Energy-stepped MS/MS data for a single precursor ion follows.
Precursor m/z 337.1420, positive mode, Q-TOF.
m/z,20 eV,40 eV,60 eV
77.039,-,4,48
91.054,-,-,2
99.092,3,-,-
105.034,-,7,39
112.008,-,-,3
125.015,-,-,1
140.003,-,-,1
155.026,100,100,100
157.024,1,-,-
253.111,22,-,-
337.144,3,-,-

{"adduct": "[M+H]+", "fragments": "253.111 C13H18ClN2O+; 155.026 C8H8ClO+; 105.034 C7H5O+; 77.039 C6H5+", "formula": "C16H21ClN4O2", "smiles": "COc1ccc(CN2CCN(C)C(c3nc(C)no3)C2)cc1Cl"}
